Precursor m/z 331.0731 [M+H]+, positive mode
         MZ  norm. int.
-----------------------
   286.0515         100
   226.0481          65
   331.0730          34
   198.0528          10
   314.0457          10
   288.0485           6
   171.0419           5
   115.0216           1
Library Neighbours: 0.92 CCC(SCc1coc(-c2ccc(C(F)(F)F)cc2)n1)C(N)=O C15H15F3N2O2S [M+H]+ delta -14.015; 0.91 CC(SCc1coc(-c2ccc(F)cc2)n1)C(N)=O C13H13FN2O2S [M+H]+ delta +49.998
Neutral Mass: 330.0650
Formula: C14H13F3N2O2S
Smiles: n1c(CSC(C)C(N)=O)coc1-c1ccc(C(F)(F)F)cc1
Instrument: Bruker timsTOF Pro 2
Collision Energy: 20 eV
Ccs: 170.6
